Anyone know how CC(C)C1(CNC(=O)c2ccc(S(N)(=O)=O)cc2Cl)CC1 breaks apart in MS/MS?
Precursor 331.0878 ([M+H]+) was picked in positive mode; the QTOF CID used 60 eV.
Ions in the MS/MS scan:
dominant (over 30%): 99.000 154.006 [C7H5ClNO+] 154.992
intermediate (5 to 30%): 90.035 108.985 111.001 126.012 [C6H5ClN+] 126.996 137.987 [C7H3ClO+] 217.969 [C7H5ClNO3S+]
minor (up to 5%): 72.985 136.980 [C7H2ClO+] 138.995 [C7H4ClO+]
